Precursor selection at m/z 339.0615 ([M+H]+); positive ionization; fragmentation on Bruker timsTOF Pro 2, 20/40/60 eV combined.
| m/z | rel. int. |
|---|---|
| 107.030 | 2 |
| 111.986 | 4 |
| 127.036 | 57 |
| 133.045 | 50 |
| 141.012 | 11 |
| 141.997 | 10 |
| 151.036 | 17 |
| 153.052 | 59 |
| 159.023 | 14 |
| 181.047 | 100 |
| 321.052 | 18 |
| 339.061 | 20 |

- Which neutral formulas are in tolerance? C15H12F2N2O3S (+1.6 ppm), C13H9F3N6S (-5.7 ppm), C23H11FS (-6.9 ppm), C7H11ClF4N6O3 (+7.4 ppm), C8H17F2N2O6PS (+8.6 ppm); 125 CHNOPSFCl formulas within 10 ppm
- Neutral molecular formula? C15H12F2N2O3S
- Which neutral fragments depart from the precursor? H2O (water) to 321.052
- How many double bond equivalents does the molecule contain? 10
- Inferred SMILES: O=C(O)c1csc(CNC(=O)C2CC2c2cc(F)ccc2F)n1
